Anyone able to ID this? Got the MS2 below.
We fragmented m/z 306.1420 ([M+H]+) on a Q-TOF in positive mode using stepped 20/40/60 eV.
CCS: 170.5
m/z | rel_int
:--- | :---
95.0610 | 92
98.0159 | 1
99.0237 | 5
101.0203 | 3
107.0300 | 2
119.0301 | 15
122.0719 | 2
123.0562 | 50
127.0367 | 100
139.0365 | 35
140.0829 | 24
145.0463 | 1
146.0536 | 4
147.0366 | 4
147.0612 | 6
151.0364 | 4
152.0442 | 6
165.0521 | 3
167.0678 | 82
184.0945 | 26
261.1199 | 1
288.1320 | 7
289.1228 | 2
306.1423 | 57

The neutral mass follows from [M+H]+ as 306.1420 - 1.0073 = 305.1347 Da.
Formula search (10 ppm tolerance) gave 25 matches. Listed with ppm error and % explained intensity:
C11H23N5OS2 +1.1 ppm, 69%
C13H18F3N3O2 -1.3 ppm, 69%
C16H17F2N3O +2.5 ppm, 78%
C9H14F3N9 +7.5 ppm, 59%
C13H21F2N3OS -8.6 ppm, 69%
Scoring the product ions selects C16H17F2N3O (mass error +2.5 ppm, RDBE 9).
Consistent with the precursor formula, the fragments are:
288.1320 C16H16F2N3+, loss of water (H2O)
184.0945 C10H12F2N+, loss of C6H6N2O
167.0678 C10H9F2+, loss of C6H9N3O
140.0829 C6H10N3O+, loss of C10H8F2
139.0365 C8H5F2+, loss of C8H13N3O
127.0367 C7H5F2+, loss of C9H13N3O
123.0562 C6H7N2O+, loss of C10H11F2N
Structural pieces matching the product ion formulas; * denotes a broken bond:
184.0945 *NCC1(c2ccc(F)cc2F)CC1
167.0678 *CC1(c2ccc(F)cc2F)CC1
140.0829 *NC(=O)Cc1cc(C)[nH]n1
123.0562 *C(=O)Cc1cc(C)[nH]n1
Assigned: N-{[1-(2,4-difluorophenyl)cyclopropyl]methyl}-2-(5-methyl-1H-pyrazol-3-yl)acetamide / C16H17F2N3O / Cc1cc(CC(=O)NCC2(c3ccc(F)cc3F)CC2)n[nH]1
